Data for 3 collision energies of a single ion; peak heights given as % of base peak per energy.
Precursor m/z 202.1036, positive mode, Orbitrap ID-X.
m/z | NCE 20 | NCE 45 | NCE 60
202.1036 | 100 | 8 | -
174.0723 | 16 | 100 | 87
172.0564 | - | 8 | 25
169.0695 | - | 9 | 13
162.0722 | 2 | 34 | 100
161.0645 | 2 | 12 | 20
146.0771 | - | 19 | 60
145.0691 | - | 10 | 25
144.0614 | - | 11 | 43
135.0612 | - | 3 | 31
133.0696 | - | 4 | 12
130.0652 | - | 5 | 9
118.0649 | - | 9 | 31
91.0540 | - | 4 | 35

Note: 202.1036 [C11H13BNO2+] is the top peak at low CE, replaced by 162.0722 [C8H9BNO2+] once the energy is high.
adduct: [M+H-2H2O]+
fragments: 174.0723 C9H9BNO2+; 172.0564 C9H7BNO2+; 169.0695 C10H8BNO+; 162.0722 C8H9BNO2+; 161.0645 C8H8BNO2+; 146.0771 C8H9BNO+; 145.0691 C8H8BNO+; 144.0614 C8H7BNO+
formula: C11H16BNO4
class: Benzenoids > Phenol ethers
smiles: NCC1OB(O)c2c(OCCCO)cccc21
name: Epetraborole
